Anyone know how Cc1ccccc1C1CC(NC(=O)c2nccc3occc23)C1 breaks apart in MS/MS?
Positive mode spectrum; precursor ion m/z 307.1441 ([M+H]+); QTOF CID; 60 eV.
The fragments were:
MZ	RelativeIntensity	label
77.039	0.22	C6H5+
79.054	0.20	C6H7+
91.055	0.45	C7H7+
103.055	0.18	C8H7+
105.071	1.00	C8H9+
115.055	0.82	C9H7+
117.070	0.21	C9H9+
118.030	0.35	C7H4NO+
127.055	0.11	C10H7+
128.063	0.35	C10H8+
129.071	0.64	C10H9+
130.078	0.45	C10H10+
